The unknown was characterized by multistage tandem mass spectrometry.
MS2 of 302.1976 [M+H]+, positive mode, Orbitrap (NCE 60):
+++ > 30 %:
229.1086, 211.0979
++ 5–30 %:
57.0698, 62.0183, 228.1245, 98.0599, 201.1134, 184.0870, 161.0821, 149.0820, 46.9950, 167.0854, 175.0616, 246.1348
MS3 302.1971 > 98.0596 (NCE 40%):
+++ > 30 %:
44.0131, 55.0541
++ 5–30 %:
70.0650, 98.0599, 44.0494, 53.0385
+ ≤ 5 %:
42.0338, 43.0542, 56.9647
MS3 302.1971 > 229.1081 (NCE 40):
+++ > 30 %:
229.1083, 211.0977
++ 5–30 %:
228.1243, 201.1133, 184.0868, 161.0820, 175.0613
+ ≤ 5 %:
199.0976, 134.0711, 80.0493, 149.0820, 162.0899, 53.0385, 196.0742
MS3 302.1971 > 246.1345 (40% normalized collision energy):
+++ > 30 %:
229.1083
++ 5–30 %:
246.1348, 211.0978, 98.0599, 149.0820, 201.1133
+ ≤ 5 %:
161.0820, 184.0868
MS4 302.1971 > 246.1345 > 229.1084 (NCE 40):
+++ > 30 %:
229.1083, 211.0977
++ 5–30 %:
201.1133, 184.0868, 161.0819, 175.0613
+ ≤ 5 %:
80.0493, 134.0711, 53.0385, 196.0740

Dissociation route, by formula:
C16H24N5O+ -(C11H16N4)-> C5H8NO+
C16H24N5O+ -(C4H11N)-> C12H13N4O+
C16H24N5O+ -(C4H8)-> C12H16N5O+ -(H3N)-> C12H13N4O+
formula: C16H23N5O
name: N-tert-butyl-1-{3-methyl-3H-imidazo[4,5-b]pyridin-2-yl}pyrrolidine-3-carboxamide
smiles: Cn1c(N2CCC(C(=O)NC(C)(C)C)C2)nc2cccnc21
